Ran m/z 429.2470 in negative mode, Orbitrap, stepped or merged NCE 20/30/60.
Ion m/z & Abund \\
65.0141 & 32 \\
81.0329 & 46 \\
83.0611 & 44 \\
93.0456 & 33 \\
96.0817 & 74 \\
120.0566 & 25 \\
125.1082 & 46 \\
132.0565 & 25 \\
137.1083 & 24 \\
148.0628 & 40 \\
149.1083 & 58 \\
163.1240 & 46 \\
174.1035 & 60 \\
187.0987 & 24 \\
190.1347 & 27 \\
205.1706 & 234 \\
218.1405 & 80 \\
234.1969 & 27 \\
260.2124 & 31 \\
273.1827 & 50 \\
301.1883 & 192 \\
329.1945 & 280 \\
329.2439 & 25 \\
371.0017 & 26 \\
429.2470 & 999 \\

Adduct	[M-H]-
Candidate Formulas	C18H40ClFN4O2S (-0.4 ppm), C27H31FN4 (+2.3 ppm), C19H30N10O2 (-2.4 ppm); 37 CHNOPSFCl formulas within 5 ppm
Formula	C19H30N10O2
Fragments	329.1945 C14H21N10-; 273.1827 C14H21N6-; 81.0329 C3H3N3-
Smiles	CC(C)(C)n1cc(CN(Cc2cn(CC(=O)O)nn2)Cc2cn(C(C)(C)C)nn2)nn1
Name	BTTAA
